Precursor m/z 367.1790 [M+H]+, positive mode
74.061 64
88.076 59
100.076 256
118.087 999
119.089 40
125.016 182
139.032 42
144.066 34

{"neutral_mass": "366.1710", "formula": "C19H27ClN2O3", "fragments": "125.016 C7H6Cl+; 118.087 C5H12NO2+; 100.076 C5H10NO+", "diagnostic_ions": "125.016 = chlorobenzyl; 100.076 = methylene-morpholinium", "smiles": "O=C(NCC1(c2cccc(Cl)c2)CCCCC1)N1CCOC(CO)C1", "instrument": "Bruker timsTOF Pro 2", "collision_energy": "40 eV", "ccs": "180.6"}
